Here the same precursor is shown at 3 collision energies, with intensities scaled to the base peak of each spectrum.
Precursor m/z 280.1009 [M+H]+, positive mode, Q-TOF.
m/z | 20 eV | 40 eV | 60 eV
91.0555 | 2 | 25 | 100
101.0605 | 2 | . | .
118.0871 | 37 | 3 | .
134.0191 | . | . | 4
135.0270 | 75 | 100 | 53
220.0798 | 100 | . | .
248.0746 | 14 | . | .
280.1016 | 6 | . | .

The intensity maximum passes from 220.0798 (C12H14NOS+) at low energy to 91.0555 (C7H7+) at high energy.
{"fragments": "248.0746 C13H14NO2S+, 220.0798 C12H14NOS+, 135.0270 C8H7S+, 118.0871 C5H12NO2+, 91.0555 C7H7+", "formula": "C14H17NO3S", "smiles": "COC(=O)C(C)(C)NC(=O)C1Cc2ccccc2S1"}
